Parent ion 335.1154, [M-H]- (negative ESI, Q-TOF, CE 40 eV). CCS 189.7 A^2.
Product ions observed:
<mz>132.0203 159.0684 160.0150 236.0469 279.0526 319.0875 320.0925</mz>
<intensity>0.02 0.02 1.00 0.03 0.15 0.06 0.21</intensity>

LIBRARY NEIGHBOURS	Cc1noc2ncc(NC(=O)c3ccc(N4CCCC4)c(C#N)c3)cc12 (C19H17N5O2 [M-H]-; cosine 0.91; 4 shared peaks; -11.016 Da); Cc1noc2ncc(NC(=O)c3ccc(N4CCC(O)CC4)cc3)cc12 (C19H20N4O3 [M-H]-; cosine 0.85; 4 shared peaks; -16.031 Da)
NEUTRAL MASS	336.1222
FORMULA	C18H16N4O3
SMILES	Cc1noc2ncc(NC(=O)c3ccc(NC(=O)C4CC4)cc3)cc12
NAME	4-cyclopropaneamido-N-{3-methyl-[1,2]oxazolo[5,4-b]pyridin-5-yl}benzamide
